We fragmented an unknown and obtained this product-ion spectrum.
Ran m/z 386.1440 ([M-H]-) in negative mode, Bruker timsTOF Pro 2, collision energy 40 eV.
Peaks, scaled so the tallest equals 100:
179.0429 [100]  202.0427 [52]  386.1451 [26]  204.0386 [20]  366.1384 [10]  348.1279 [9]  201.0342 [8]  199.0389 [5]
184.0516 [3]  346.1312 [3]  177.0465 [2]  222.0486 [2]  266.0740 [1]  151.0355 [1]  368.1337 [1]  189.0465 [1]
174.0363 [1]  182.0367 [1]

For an [M-H]- ion, the uncharged species has mass 386.1440 + 1.0073 = 387.1513 Da.
93 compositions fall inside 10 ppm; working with C19H19F2N5O2 (+1.5 ppm; RDBE 12).
Interpretation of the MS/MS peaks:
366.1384 C19H17FN5O2-, loss of hydrogen fluoride (FH)
204.0386 C10H4F2N3-, loss of C9H14N2O2
202.0427 C10H5FN3O-, loss of C9H13FN2O
179.0429 C9H5F2N2-, loss of C10H13N3O2
Explained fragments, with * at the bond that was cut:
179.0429 *c1c[nH]nc1-c1c(F)cccc1F
The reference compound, O=C(NC1CC(Cn2cccn2)CC1O)c1c[nH]nc1-c1c(F)cccc1F, has the formula C19H19F2N5O2.
